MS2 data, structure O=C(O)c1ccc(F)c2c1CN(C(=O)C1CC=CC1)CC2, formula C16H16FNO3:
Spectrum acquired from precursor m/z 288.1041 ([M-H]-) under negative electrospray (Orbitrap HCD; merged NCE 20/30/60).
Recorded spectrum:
41.9981:12[CNO-] 65.0391:3[C5H5-] 92.0501:4[C6H6N-] 95.0297:8[C6H4F-] 121.0453:4[C8H6F-] 130.0657:5[C9H8N-] 133.0453:3[C9H6F-] 148.0562:13[C9H7FN-] 150.0718:4[C9H9FN-] 157.0527:4[C10H7NO-] 162.0355:9 174.0554:3[C10H8NO2-] 176.0511:11 177.0590:6 196.0762:5[C13H10NO-] 215.0745:3 224.1075:8[C15H14NO-] 244.1137:82[C15H15FNO-] 268.0973:9[C16H14NO3-] 288.1036:100[C16H15FNO3-]
